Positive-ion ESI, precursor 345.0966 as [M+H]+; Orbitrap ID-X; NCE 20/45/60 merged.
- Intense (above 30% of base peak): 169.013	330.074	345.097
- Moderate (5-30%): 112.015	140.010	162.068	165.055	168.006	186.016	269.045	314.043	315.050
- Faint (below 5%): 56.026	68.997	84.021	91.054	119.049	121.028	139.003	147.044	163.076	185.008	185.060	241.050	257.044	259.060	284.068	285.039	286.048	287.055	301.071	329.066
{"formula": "C18H16O7", "smiles": "COc1ccc(-c2cc(=O)c3c(O)c(OC)c(O)cc3o2)cc1OC", "name": "Eupatilin"}
